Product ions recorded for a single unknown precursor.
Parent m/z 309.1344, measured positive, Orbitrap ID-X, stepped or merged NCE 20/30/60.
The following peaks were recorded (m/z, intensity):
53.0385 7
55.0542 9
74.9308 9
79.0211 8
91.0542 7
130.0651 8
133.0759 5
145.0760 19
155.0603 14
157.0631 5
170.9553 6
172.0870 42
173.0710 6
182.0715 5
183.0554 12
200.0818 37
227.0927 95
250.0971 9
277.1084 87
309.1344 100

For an [M+H]+ ion, the uncharged species has mass 309.1344 - 1.0073 = 308.1271 Da.
Exam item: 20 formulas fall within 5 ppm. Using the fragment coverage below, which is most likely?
C9H17F5N4O2 -0.1 ppm, 74%
C17H16N4O2 -0.7 ppm, 94%
C8H18FN8O2P -1.0 ppm, 94%
C9H18ClFN8O -1.6 ppm, 85%
C10H21F4N2O2P -1.8 ppm, 74%
Coverage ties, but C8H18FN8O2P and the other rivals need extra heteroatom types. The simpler C17H16N4O2 is right (-0.7 ppm; RDBE 12).
Identify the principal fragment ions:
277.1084 C16H13N4O+, loss of methanol (CH4O)
227.0927 C12H11N4O+, loss of C5H6O
91.0542 C7H7+, loss of C10H10N4O2
55.0542 C4H7+, loss of C13H10N4O2
53.0385 C4H5+, loss of C13H12N4O2
Fragmentation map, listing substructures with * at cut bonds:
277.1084 *CC#CCn1cnc2c(cnn2-c2ccc(C)cc2)c1=O
227.0927 *n1cnc2c(cnn2-c2ccc(C)cc2)c1=O
91.0542 *c1ccc(C)cc1
55.0542 *CC#CC*
It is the C17H16N4O2 compound drawn as C(C#CCOC)n1cnc2c(cnn2-c2ccc(C)cc2)c1=O.
